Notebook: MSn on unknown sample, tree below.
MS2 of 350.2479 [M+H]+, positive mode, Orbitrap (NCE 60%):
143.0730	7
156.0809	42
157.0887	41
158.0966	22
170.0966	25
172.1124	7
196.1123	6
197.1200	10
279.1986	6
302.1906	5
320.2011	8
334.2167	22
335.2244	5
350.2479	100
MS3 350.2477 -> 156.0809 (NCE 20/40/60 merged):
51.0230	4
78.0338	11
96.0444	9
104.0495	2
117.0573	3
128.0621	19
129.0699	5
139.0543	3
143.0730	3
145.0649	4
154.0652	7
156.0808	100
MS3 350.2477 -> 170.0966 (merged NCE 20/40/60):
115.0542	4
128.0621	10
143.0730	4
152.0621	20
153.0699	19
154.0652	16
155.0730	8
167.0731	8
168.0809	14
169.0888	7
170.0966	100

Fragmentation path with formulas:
C24H32NO+ -(C13H22O)-> C11H10N+
C24H32NO+ -(C12H20O)-> C12H12N+
1. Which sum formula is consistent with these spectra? C24H31NO
2. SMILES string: CC12CCC(O)CC1=CCC1C2CCC2(C)C(c3cccnc3)=CCC12
3. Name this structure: Abiraterone
